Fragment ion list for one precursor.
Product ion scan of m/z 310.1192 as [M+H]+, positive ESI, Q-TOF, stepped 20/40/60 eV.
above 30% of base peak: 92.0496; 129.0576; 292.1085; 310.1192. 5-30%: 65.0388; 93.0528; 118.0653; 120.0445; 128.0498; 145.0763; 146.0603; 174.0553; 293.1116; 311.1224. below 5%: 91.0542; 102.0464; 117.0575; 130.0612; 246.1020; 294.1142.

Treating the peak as [M+H]+ leaves a neutral of 310.1192 - 1.0073 = 309.1119 Da.
The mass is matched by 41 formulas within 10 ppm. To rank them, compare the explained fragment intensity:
C8H17FN7O3P +1.5 ppm, 86%
C17H15N3O3 +1.9 ppm, 86%
C12H16ClN7O +4.7 ppm, 79%
C9H17ClFN7O2 +1.0 ppm, 72%
Candidate C17H15N3O3 preferred (+1.9 ppm, RDBE 12); candidates such as C8H17FN7O3P achieve the same coverage only with more heteroatom kinds.
Subformula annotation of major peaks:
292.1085 C17H14N3O2+, loss of water (H2O)
174.0553 C10H8NO2+, loss of C7H8N2O
146.0603 C9H8NO+, loss of C8H8N2O2
145.0763 C9H9N2+, loss of C8H7NO3
129.0576 C9H7N+, loss of C8H9N2O3
118.0653 C8H8N+, loss of C9H8N2O3
92.0496 C6H6N+, loss of C11H10N2O3
The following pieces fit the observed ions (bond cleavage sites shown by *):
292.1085 *C(=O)Cn1ccc2cc(NC(=O)c3cccc(C)n3)ccc21
174.0553 *c1ccc2c(ccn2CC(=O)O)c1
145.0763 *Cn1ccc2cc(N*)ccc21
129.0576 *Cn1ccc2cc(*)ccc21
The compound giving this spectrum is 2-[5-(6-methylpyridine-2-amido)-1H-indol-1-yl]acetic acid, C17H15N3O3, SMILES Cc1cccc(C(=O)Nc2ccc3c(ccn3CC(=O)O)c2)n1.
